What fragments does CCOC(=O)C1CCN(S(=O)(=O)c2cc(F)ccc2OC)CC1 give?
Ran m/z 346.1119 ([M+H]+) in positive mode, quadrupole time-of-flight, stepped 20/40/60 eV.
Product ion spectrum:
75.0230/0.09 [C6H3+]
77.0387/0.20 [C6H5+]
82.0652/0.25 [C5H8N+]
84.0809/0.05 [C5H10N+]
95.0294/0.73 [C6H4F+]
97.0451/0.41 [C6H6F+]
98.0602/0.06 [C5H8NO+]
110.0166/0.06 [C6H3FO+]
113.0401/0.10 [C6H6FO+]
125.0401/0.05 [C7H6FO+]
128.0713/0.06 [C6H10NO2+]
141.0353/0.19
189.0025/0.79 [C7H6FO3S+]
190.9992/0.06
218.0289/0.57 [C8H9FNO3S+]
272.0756/1.00 [C12H15FNO3S+]
274.0732/0.07
300.0705/0.68 [C13H15FNO4S+]
346.1124/0.21 [C15H21FNO5S+]
CCS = 170.2
